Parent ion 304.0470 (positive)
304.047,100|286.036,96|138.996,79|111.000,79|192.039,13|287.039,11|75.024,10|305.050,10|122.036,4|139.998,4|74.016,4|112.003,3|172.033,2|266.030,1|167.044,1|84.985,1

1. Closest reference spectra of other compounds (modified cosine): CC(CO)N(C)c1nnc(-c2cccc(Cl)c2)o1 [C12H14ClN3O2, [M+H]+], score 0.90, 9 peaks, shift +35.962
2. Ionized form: [M+H]+
3. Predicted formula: C12H9ClF3N3O
4. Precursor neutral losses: H2O (water) to 286.036
5. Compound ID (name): 4-chloro-N-[1-(2,2,2-trifluoroethyl)-1H-pyrazol-3-yl]benzamide
6. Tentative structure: O=C(Nc1ccn(CC(F)(F)F)n1)c1ccc(Cl)cc1
7. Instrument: Bruker timsTOF Pro 2
8. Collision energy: 20/40/60 eV combined
